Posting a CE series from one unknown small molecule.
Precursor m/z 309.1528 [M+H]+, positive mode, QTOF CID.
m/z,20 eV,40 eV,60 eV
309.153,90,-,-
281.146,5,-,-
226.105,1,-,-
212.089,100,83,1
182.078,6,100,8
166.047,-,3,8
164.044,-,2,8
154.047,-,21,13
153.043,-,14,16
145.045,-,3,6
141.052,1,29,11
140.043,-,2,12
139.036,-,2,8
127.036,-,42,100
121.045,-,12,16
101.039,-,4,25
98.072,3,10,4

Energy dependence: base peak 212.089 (C11H12F2NO+) at low CE -> 127.036 (C7H5F2+) at high CE.
1. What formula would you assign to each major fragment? 212.089 C11H12F2NO+, 182.078 C10H10F2N+, 154.047 C8H6F2N+, 141.052 C8H7F2+, 140.043 C8H6F2+, 127.036 C7H5F2+, 101.039 C8H5+
2. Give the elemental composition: C15H18F2N4O
3. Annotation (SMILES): C(c1cnnn1CC)N1CCOC(c2ccc(F)cc2F)C1
